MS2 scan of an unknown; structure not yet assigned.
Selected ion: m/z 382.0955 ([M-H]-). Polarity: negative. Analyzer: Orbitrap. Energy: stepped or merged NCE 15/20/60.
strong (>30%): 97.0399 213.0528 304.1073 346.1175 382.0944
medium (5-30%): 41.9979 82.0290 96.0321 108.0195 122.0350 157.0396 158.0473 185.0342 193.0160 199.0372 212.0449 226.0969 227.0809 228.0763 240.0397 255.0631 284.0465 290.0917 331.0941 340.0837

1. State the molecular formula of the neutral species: C20H18ClN3O3
2. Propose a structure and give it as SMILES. Cc1cc(NC(=O)C(Cc2ccccc2)NC(=O)c2ccccc2Cl)no1
